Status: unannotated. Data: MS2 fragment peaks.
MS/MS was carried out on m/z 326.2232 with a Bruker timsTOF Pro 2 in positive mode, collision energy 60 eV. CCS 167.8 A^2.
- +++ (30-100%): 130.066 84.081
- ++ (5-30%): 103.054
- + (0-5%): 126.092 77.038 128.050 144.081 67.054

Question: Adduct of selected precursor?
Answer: [M+H]+
Question: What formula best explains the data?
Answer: C20H27N3O
Question: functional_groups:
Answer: amide, tertiary amine, benzene ring, indole, piperidine, pyrrolidine
Question: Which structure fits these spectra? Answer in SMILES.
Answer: O=C(CCc1c[nH]c2ccccc12)N1CCCC(N2CCCC2)C1
Question: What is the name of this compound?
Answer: 3-(1H-indol-3-yl)-1-[3-(pyrrolidin-1-yl)piperidin-1-yl]propan-1-one
